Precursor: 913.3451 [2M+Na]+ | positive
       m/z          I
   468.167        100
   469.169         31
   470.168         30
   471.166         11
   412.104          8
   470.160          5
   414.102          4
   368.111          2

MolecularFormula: C23H28ClN3O4
Write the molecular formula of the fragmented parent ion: C46H56Cl2N6NaO8+
Which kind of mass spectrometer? Bruker timsTOF Pro 2
Collision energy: 40 eV
CCS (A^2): 289.1
